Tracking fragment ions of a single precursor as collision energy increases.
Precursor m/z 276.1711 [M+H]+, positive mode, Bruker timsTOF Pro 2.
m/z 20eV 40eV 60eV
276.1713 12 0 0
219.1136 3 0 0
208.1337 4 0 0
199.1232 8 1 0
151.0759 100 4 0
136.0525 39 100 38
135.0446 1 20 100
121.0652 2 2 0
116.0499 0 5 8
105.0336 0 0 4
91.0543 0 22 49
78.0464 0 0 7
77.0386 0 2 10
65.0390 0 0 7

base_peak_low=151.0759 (C9H11O2+); base_peak_high=135.0446 (C8H7O2+)
Q: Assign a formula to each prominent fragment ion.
151.0759 C9H11O2+, 135.0446 C8H7O2+, 91.0543 C7H7+
Which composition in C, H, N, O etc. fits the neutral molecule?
C15H21N3O2
Best-matching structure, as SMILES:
COc1cccc(CNC(C)Cn2cccn2)c1OC
